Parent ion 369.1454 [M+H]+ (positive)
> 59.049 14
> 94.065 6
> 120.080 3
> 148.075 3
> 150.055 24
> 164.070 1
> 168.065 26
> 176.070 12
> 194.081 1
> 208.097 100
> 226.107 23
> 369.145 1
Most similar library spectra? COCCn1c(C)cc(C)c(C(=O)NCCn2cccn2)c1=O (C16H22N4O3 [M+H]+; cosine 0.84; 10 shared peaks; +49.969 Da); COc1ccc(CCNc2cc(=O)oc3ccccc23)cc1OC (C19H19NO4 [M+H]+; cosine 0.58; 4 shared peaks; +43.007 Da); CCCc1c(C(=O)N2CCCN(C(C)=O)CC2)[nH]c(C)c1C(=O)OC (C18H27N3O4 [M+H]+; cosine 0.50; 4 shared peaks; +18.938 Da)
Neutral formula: C20H20N2O5
Major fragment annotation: 208.097 C11H14NO3+, 176.070 C10H10NO2+, 150.055 C8H8NO2+, 94.065 C6H8N+, 59.049 C3H7O+
Putative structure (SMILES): COCCn1c(C)cc(C)c(C(=O)Nc2ccc3occc(=O)c3c2)c1=O
Instrument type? Orbitrap ID-X
Energy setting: stepped or merged NCE 15/20/60
